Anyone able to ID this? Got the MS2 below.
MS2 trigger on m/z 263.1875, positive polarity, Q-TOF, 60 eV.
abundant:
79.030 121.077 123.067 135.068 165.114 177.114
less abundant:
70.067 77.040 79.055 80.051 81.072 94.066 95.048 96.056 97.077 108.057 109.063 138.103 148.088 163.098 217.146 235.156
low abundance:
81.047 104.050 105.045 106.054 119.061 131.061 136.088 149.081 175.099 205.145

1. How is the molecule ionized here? [M+H]+
2. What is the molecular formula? C14H22N4O
3. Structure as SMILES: OCC1(CNc2cc(N3CCCC3)ncn2)CCC1
